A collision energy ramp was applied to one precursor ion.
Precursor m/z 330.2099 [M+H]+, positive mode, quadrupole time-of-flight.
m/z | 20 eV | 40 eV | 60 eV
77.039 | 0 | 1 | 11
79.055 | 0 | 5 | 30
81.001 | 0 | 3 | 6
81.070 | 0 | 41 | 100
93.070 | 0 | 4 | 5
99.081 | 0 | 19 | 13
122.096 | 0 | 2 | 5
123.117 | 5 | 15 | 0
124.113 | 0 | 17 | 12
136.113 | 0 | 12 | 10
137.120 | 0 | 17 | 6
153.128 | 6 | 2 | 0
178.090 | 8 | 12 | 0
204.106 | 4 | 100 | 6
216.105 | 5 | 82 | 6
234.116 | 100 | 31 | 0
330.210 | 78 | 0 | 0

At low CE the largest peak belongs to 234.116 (C10H20NO3S+); by high CE, 81.070 (C6H9+) is largest.
1. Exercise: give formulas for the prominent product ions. 234.116 C10H20NO3S+, 216.105 C10H18NO2S+, 204.106 C9H18NO2S+, 178.090 C7H16NO2S+, 137.120 C9H15N+, 136.113 C9H14N+, 124.113 C8H14N+, 123.117 C9H15+
2. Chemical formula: C17H31NO3S
3. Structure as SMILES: CS(=O)(=O)C1CCCCC1NC1CCOC2(CCCCC2)C1
